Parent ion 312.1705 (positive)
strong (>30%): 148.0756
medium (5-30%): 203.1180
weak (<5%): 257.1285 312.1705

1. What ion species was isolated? [M+H]+
2. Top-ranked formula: C18H21N3O2
3. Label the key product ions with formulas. 203.1180 C12H15N2O+; 148.0756 C9H10NO+
4. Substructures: amide, aniline nitrogen, benzene ring, pyridine
5. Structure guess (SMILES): Cc1cc(OC2CN(C(=O)c3cccc(N(C)C)c3)C2)ccn1
6. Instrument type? Orbitrap ID-X
7. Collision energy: NCE 20%
